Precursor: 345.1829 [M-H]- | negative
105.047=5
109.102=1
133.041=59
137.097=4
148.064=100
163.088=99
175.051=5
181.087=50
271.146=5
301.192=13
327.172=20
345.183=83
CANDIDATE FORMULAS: C19H26N2O4 (+2.7 ppm), C9H24F2N8O4 (+3.8 ppm), C16H30ClF3O2 (+4.4 ppm), C20H27FN2S (+6.6 ppm), C18H29F2O2P (+8.2 ppm); 39 CHNOPSFCl formulas within 10 ppm
FORMULA: C19H26N2O4
FRAGMENTS: 327.172 C19H23N2O3-; 301.192 C18H25N2O2-; 271.146 C16H19N2O2-; 181.087 C10H13O3-; 175.051 C9H7N2O2-; 163.088 C9H11N2O-; 148.064 C8H8N2O-; 137.097 C9H13O-
GROUPS: carboxylic acid; amide; benzene ring
SMILES: CC(=O)N(C)c1ccc(NC(=O)CC2(C(=O)O)CCCCCC2)cc1
INSTRUMENT: Bruker timsTOF Pro 2
COLLISION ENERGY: stepped 20/40/60 eV
CCS: 192.8
